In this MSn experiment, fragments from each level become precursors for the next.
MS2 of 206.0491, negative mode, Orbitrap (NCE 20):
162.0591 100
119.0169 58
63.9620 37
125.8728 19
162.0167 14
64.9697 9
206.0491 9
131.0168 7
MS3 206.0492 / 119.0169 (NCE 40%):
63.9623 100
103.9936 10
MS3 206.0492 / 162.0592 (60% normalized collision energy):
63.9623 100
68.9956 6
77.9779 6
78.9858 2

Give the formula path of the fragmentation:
C7H12NO4S-, minus C3H5NO2 gives C4H7O2S-
C7H12NO4S-, minus CO2 gives C6H12NO2S-
How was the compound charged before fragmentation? [M-H]-. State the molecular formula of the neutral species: C7H13NO4S. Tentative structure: N1(C)CCS(=O)(=O)CC1CC(=O)O.
